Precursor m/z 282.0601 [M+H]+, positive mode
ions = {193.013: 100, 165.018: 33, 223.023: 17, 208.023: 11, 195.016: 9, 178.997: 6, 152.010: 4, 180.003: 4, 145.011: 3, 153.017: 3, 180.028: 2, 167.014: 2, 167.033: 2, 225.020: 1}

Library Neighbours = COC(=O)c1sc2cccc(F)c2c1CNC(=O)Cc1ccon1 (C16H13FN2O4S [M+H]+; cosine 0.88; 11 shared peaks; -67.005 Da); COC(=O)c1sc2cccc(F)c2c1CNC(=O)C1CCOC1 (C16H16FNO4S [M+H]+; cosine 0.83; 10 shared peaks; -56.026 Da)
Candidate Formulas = C13H12FNO3S (+2.2 ppm), C12H11NO7 (-2.6 ppm), C11H9F2N5S (-6.6 ppm); 37 CHNOPSFCl formulas within 10 ppm
Formula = C13H12FNO3S
Precursor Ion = C13H13FNO3S+
Groups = ester; amide; methoxy; benzene ring; thiophene; aryl fluoride
Smiles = COC(=O)c1sc2cccc(F)c2c1CNC(C)=O
Instrument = Bruker timsTOF Pro 2
Collision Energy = 40 eV
Ccs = 154.2
